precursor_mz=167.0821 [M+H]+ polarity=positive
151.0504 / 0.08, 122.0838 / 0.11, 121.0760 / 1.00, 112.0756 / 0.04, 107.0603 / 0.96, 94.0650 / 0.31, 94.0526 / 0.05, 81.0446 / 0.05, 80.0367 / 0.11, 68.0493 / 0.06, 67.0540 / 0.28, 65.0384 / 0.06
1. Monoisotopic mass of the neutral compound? 166.0742
2. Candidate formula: C8H10N2O2
3. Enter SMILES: CC(C)(C(=O)O)c1cncnc1
4. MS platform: Orbitrap ID-X
5. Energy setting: NCE 60%
